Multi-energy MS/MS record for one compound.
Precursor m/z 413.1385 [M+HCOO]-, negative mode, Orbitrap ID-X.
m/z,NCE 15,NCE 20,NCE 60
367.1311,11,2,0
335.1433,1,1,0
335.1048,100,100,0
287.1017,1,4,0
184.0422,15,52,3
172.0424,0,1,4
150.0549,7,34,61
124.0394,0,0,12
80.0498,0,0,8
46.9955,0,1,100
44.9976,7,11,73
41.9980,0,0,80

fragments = 150.0549 C8H8NO2-; 124.0394 C6H6NO2-; 46.9955 CH3S-; 44.9976 CHO2-; 41.9980 CNO-
formula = C17H24N2O5S
smiles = C(=O)(NCCC(=O)NC(CCSC)C(=O)OC)c1cccc(OC)c1
